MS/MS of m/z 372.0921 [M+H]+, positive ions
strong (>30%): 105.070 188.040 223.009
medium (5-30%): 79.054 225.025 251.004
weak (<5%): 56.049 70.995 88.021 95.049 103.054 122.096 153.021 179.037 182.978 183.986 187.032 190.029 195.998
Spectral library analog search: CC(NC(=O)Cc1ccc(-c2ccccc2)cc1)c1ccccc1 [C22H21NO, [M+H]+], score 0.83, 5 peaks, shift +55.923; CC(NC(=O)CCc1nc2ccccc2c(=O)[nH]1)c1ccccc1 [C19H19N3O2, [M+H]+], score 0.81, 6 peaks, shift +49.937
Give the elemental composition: C19H18ClN3OS
MS2 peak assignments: 223.009 C10H8ClN2S+, 188.040 C10H8N2S+, 105.070 C8H9+
Elucidated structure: O=C(Cc1csc(Nc2cccc(Cl)c2)n1)NCCc1ccccc1
Instrument: Orbitrap ID-X
Which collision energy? 60% (normalized)
